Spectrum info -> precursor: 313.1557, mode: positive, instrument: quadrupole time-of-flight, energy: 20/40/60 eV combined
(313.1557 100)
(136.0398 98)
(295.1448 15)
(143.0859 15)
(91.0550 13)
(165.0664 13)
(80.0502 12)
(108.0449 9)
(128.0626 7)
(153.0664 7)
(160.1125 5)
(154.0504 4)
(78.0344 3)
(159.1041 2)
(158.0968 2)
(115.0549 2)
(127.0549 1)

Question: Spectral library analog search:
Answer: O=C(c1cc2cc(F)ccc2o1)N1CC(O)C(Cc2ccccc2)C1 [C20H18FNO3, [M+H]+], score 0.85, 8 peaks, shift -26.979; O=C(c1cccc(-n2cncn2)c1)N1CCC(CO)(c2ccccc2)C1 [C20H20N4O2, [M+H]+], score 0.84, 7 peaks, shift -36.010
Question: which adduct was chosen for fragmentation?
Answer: [M+H]+
Question: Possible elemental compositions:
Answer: C12H26Cl2N4O (+0.2 ppm), C15H21FN2O4 (-0.4 ppm), C18H20N2O3 (+3.3 ppm), C18H20F4 (-5.4 ppm), C15H24N2O3S (-7.5 ppm); 37 CHNOPSFCl formulas within 10 ppm
Question: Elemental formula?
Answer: C18H20N2O3
Question: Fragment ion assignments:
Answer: 295.1448 C18H19N2O2+; 165.0664 C8H9N2O2+; 143.0859 C11H11+; 136.0398 C7H6NO2+; 91.0550 C7H7+
Question: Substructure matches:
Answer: amide, alcohol, benzene ring, pyrrolidine
Question: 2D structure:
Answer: C1(c2nc(C(=O)N3CCC(CO)(c4ccccc4)C3)co2)CC1
